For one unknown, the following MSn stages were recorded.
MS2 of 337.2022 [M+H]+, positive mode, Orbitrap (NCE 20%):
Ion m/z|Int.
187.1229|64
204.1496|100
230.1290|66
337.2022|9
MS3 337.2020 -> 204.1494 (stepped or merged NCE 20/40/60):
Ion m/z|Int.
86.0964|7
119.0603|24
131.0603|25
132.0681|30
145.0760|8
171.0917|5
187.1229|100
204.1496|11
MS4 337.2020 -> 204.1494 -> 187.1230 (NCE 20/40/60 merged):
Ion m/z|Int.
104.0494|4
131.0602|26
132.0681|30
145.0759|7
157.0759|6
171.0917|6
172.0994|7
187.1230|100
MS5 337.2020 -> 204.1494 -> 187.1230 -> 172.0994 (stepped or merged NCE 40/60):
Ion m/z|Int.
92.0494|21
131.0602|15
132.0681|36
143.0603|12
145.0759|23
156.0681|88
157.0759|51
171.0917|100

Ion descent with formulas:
C20H25N4O+ -(C8H7NO)-> C12H18N3+ -(H3N)-> C12H15N2+ -(CH3)-> C11H12N2+
Formula: C20H24N4O
Smiles: c1cccc2[nH]c(C(NC(=O)NCc3ccccc3)C(C)CC)nc12
